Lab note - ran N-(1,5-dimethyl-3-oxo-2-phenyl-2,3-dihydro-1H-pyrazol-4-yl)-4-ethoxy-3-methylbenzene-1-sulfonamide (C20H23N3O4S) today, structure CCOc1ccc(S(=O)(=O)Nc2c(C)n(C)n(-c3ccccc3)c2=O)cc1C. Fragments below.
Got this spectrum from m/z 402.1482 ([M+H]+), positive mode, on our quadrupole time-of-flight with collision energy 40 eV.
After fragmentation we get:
83.061 | 100 (C4H7N2+); 84.069 | 64 (C4H8N2+); 109.040 | 3 (C5H5N2O+); 148.100 | 3; 202.098 | 64 (C11H12N3O+)
203.106 | 55
Collision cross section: 197.1
